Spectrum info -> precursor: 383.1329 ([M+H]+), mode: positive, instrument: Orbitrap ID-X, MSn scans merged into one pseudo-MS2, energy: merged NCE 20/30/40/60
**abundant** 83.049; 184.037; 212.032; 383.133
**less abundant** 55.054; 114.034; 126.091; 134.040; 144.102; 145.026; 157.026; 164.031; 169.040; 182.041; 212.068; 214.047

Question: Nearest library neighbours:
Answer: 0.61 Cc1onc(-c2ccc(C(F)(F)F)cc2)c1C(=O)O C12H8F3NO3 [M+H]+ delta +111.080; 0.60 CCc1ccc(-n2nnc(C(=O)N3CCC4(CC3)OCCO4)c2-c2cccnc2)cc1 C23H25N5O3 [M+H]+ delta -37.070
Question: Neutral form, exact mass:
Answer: 382.1253
Question: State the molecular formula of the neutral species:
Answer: C17H17F3N4O3
Question: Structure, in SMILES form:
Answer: O=C(c1cn(-c2cccc(C(F)(F)F)c2)nn1)N1CCOCC12CCOC2
